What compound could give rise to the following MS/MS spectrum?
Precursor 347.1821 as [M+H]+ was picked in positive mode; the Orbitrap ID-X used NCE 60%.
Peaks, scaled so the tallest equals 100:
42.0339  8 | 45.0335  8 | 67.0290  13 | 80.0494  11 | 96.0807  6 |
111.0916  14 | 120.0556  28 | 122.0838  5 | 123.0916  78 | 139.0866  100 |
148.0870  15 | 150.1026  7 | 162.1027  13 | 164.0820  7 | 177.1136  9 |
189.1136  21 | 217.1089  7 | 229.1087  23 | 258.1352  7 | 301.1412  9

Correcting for [M+H]+, the parent compound comes out at 347.1821 - 1.0073 = 346.1748 Da.
Against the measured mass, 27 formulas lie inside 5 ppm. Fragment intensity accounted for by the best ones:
C11H23ClN10O +1.0 ppm, 94%
C16H22N6O3 -1.5 ppm, 100%
C10H23N10O2P +1.5 ppm, 100%
C15H26N2O7 +2.4 ppm, 62%
C13H23FN6O4 -4.8 ppm, 85%
Fragment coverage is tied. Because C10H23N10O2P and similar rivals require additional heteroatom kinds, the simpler C16H22N6O3 is chosen (-1.5 ppm; RDBE 9).
Assigned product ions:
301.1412 C14H17N6O2+, loss of ethanol (C2H6O)
111.0916 C6H11N2+, loss of C10H12N4O3
80.0494 C5H6N+, loss of C11H17N5O3
45.0335 C2H5O+, loss of C14H18N6O2
Substructure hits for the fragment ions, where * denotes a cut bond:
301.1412 *CCn1c(-n2nc(C)c(C)c2C)nc2c1c(=O)[nH]c(=O)n2C
111.0916 *n1nc(C)c(C)c1C
Correct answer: CCOCCn1c(-n2nc(C)c(C)c2C)nc2c1c(=O)[nH]c(=O)n2C with formula C16H22N6O3
